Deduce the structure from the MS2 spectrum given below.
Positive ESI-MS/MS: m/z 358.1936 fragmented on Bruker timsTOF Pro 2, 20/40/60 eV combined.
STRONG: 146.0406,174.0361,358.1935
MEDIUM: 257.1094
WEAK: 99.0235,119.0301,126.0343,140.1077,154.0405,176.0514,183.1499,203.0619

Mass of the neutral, [M+H]+ basis: 358.1936 - 1.0073 = 357.1863 Da
46 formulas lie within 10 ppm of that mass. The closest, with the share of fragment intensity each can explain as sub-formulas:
C12H31N5O3S2 -1.4 ppm, 93%
C14H32ClN3O3S +2.9 ppm, 92%
C20H24FN3O2 +3.0 ppm, 100%
C13H32N3O4PS +3.4 ppm, 94%
Top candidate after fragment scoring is C20H24FN3O2 at +3.0 ppm with RDBE 10.
Top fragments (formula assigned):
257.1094 C15H14FN2O+, loss of C5H11NO
174.0361 C10H5FNO+, loss of C10H20N2O
146.0406 C9H5FN+, loss of C11H20N2O2
126.0343 C9H4N+, loss of C11H21FN2O2
The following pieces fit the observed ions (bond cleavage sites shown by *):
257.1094 *C1CCN(C(=O)c2cnc3ccc(F)cc3c2)CC1
174.0361 *C(=O)c1cnc2ccc(F)cc2c1
146.0406 *c1cnc2ccc(F)cc2c1
126.0343 *c1ccc2ncc(*)cc2c1
We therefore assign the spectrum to CC1CN(C2CCN(C(=O)c3cnc4ccc(F)cc4c3)CC2)CCO1, a compound of formula C20H24FN3O2.
